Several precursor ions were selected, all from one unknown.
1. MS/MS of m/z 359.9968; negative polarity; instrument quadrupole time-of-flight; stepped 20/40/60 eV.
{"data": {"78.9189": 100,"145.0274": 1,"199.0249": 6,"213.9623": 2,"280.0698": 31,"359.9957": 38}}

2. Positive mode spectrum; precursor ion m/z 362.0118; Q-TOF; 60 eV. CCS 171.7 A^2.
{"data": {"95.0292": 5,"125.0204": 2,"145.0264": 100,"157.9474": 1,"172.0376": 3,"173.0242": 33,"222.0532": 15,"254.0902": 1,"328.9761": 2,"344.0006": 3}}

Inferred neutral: 361.0041 from 359.9968 as [M-H]-, 361.0045 from 362.0118 as [M+H]+
formula: C13H11BrF3N3O
fragments: from the [M+H]+ precursor, 145.0264 C7H4F3+
smiles: CCc1n[nH]c(NC(=O)c2cccc(C(F)(F)F)c2)c1Br
